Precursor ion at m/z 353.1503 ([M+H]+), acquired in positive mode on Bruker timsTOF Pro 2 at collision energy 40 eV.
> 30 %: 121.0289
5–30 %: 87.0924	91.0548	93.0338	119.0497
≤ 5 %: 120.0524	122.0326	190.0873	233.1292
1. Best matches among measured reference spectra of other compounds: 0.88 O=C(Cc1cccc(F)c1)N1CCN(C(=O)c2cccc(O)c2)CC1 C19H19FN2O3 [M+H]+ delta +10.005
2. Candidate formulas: C20H20N2O4 (+2.0 ppm), C14H29N2O2PS2 (+6.3 ppm), C20H23ClF2O (+7.0 ppm); 72 CHNOPSFCl formulas within 10 ppm
3. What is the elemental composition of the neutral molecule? C20H20N2O4
4. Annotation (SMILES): O=C(c1ccc(O)cc1)N1CCN(C(=O)C2COc3ccccc32)CC1
